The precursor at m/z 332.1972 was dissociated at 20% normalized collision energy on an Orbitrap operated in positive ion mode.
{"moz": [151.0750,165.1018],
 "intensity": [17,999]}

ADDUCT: [M+H]+
CANDIDATE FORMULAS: C9H27FN7O3P (+0.7 ppm), C18H25N3O3 (+1.0 ppm), C16H30NO4P (-4.0 ppm); 14 CHNOPSFCl formulas within 5 ppm
FORMULA: C18H25N3O3
PRECURSOR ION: C18H26N3O3+
SMILES: COc1ccc(OC)c(CNC2CCCc3c2cnn3CCO)c1
